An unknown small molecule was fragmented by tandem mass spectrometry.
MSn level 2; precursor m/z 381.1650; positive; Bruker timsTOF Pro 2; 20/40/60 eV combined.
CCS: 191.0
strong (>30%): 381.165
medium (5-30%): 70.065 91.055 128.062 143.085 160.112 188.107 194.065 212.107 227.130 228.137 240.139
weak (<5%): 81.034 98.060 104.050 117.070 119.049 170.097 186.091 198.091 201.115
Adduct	[M+H]+
Fragments	240.139 C16H18NO+, 228.137 C15H18NO+, 227.130 C15H17NO+, 212.107 C14H14NO+, 194.065 C7H13FNO2S+, 188.107 C12H14NO+, 160.112 C11H14N+, 70.065 C4H8N+
Diagnostic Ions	70.065 = pyrrolinium (proline/pyrrolidine immonium)
Formula	C19H25FN2O3S
Rdbe	8
Groups	sulfonamide, benzene ring, pyrrolidine
Smiles	CC(C)c1oc(C2CCCN2S(=O)(=O)CCCF)nc1-c1ccccc1
